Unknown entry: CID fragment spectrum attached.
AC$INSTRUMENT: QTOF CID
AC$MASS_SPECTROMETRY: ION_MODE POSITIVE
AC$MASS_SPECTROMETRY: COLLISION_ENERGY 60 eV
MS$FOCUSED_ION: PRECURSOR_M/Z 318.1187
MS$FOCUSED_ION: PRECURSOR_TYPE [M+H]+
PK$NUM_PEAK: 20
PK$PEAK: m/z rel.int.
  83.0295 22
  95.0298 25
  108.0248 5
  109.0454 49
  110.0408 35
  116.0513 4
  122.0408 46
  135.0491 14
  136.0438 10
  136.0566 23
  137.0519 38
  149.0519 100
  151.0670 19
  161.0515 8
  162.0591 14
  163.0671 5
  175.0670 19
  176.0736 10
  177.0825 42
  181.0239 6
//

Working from [M+H]+: M = 318.1187 - 1.0073 = 317.1114 Da.
Elemental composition C15H16FN5S (+1.2 ppm, RDBE 10), picked from 47 formulas within 10 ppm.
Candidate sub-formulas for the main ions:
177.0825 C10H10FN2+, loss of C5H7N3S
175.0670 C10H8FN2+, loss of C5H9N3S
162.0591 C9H7FN2+, loss of C6H10N3S
151.0670 C8H8FN2+, loss of C7H9N3S
149.0519 C8H6FN2+, loss of C7H11N3S
137.0519 C7H6FN2+, loss of C8H11N3S
109.0454 C7H6F+, loss of C8H11N5S; fluorobenzyl
Portions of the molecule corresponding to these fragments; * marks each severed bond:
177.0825 *Cc1nc2cc(F)ccc2n1CC
175.0670 *Cc1nc2cc(F)ccc2n1CC
162.0591 *c1nc2cc(F)ccc2n1CC
137.0519 *c1nc2cc(F)ccc2n1*
Assigned: 2-{[(4-cyclopropyl-4H-1,2,4-triazol-3-yl)sulfanyl]methyl}-1-ethyl-5-fluoro-1H-1,3-benzodiazole / C15H16FN5S / CCn1c(CSc2nncn2C2CC2)nc2cc(F)ccc21
